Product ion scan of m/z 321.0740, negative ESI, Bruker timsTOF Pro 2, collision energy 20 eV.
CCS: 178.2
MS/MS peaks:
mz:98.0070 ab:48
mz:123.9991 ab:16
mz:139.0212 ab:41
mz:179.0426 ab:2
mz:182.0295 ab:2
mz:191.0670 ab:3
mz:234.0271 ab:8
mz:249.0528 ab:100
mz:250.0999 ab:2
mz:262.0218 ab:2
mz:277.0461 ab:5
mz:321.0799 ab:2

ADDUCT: [M-H]-
NEUTRAL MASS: 322.0810
PRECURSOR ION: C15H17N2O2S2-
FRAGMENTS: 249.0528 C12H13N2S2-, 139.0212 C7H7OS-, 98.0070 C4H4NS-
FORMULA: C15H18N2O2S2
RDBE: 8
GROUPS: amide; thioether; benzene ring; thiazole
NAME: N-[(2-methyl-1,3-thiazol-5-yl)methyl]-2-[4-(methylsulfanyl)phenoxy]propanamide
SMILES: CSc1ccc(OC(C)C(=O)NCc2cnc(C)s2)cc1
